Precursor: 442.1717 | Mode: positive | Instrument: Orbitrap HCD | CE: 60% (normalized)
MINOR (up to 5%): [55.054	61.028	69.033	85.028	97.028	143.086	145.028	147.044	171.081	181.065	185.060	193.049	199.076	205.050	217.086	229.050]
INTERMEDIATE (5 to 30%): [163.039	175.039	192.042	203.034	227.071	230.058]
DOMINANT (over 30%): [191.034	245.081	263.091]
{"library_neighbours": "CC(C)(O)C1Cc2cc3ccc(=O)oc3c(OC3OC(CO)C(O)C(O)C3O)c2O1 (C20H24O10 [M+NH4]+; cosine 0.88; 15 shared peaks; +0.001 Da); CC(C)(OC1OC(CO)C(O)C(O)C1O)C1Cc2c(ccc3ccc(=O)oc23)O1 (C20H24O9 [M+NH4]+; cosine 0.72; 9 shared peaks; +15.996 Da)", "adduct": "[M+NH4]+", "candidate_formulas": "C14H30Cl2N2O8 (-0.1 ppm), C16H20F4N4O5 (+2.1 ppm), C20H24O10 (+2.2 ppm), C12H28ClF2N6O2PS (-2.3 ppm), C18H27Cl2F5O (+4.6 ppm); 109 CHNOPSFCl formulas within 5 ppm", "formula": "C20H24O10", "class": "Furanocoumarins", "np_class": "Shikimates and Phenylpropanoids; Coumarins", "smiles": "c12oc(=O)ccc1cc1c(c2O)OC(C(C)(C)OC2OC(CO)C(O)C(O)C2O)C1", "name": "Isorutarin", "main_genus": "Ruta"}
